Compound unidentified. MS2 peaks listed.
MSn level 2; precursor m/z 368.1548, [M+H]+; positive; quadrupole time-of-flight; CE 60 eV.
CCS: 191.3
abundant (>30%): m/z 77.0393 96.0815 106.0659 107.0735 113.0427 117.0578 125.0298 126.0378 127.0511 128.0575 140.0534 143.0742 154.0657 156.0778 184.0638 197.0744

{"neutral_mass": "367.1467", "formula": "C19H21N5OS", "rdbe": "12", "smiles": "CC(C)(C)c1ncsc1C(=O)N1CCc2c(nnn2-c2ccccc2)C1"}
